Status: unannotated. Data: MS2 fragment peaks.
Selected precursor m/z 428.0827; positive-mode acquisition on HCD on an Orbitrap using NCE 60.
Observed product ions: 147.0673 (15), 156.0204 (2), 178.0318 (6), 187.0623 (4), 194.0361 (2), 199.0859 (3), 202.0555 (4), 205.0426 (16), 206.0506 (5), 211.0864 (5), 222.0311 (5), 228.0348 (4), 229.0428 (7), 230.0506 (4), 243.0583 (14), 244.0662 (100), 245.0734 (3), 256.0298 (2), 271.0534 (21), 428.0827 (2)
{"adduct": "[M+H]+", "formula": "C21H18ClN3O3S", "smiles": "COc1ccc(-c2cn3c(CC(=O)Nc4ccc(OC)c(Cl)c4)csc3n2)cc1"}
